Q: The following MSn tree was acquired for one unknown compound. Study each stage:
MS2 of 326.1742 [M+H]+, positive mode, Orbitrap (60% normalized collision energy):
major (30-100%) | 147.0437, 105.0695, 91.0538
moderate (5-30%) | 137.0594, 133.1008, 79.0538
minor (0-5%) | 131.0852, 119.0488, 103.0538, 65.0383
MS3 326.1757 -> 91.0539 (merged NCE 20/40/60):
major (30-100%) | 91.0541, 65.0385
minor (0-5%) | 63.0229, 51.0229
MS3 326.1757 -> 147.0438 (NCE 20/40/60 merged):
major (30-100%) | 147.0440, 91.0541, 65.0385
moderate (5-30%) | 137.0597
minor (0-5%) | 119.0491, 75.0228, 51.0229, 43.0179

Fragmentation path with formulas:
C20H24NO3+ -(C13H17NO3)-> C7H7+
C20H24NO3+ -(C11H17NO)-> C9H7O2+
Formula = C20H23NO3
Smiles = CCc1ccc(CCNC(=O)c2ccc(C3(O)COC3)cc2)cc1
